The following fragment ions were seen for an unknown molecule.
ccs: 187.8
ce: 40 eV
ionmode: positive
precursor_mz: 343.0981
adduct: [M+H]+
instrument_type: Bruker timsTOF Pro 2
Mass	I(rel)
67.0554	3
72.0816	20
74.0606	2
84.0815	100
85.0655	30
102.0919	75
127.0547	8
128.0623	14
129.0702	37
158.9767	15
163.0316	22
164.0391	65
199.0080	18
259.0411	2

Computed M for [M+H]+: 343.0981 - 1.0073 = 342.0908
Against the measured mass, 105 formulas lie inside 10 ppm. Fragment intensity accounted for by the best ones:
C16H20Cl2N2O2 +1.9 ppm, 63%
C15H20ClN2O3P +2.4 ppm, 62%
C9H13F3N6O5 +2.5 ppm, 59%
C14H16ClFN4O3 +3.9 ppm, 55%
Taking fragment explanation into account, C16H20Cl2N2O2 ranks highest (+1.9 ppm; RDBE 7).
Fragment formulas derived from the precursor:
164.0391 C10H9Cl+, loss of C6H12ClN2O2
163.0316 C10H8Cl+, loss of C6H13ClN2O2
129.0702 C10H9+, loss of C6H12Cl2N2O2
102.0919 C5H12NO+, loss of C11H9Cl2NO
85.0655 C5H9O+, loss of C11H12Cl2N2O
84.0815 C5H10N+, loss of C11H11Cl2NO2
72.0816 C4H10N+, loss of C12H11Cl2NO2
Correct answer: CC1OCCC1NC(=O)NC1CC(c2ccc(Cl)c(Cl)c2)C1 with formula C16H20Cl2N2O2
